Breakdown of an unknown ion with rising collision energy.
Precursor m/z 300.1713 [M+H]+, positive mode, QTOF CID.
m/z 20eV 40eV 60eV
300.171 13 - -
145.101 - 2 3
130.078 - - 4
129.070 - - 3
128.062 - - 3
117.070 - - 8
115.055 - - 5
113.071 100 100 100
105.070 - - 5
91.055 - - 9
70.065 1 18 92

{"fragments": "113.071 C5H9N2O+, 70.065 C4H8N+", "formula": "C17H21N3O2", "smiles": "Cc1nc(NC(=O)NCC2CCCc3ccccc32)oc1C", "name": "3-(4,5-dimethyl-1,3-oxazol-2-yl)-1-[(1,2,3,4-tetrahydronaphthalen-1-yl)methyl]urea"}
